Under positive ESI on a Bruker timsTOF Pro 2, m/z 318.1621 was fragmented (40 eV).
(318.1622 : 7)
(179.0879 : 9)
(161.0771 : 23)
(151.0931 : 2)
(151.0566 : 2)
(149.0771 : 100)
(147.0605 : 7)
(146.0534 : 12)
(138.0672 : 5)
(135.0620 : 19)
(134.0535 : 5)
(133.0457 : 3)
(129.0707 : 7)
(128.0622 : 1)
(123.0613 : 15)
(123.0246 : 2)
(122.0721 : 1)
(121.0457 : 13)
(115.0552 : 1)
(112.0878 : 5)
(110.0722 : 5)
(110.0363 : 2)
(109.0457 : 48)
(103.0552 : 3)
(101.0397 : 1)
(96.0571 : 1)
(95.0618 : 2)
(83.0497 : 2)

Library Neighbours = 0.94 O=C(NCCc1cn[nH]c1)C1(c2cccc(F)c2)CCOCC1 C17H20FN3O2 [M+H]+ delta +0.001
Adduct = [M+H]+
Neutral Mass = 317.1540
Formula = C17H20FN3O2
Diagnostic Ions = 109.0457 = fluorobenzyl
Name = N-(1-ethyl-1H-pyrazol-4-yl)-4-(3-fluorophenyl)oxane-4-carboxamide
Smiles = C1COCCC1(C(=O)Nc1cnn(CC)c1)c1cccc(F)c1
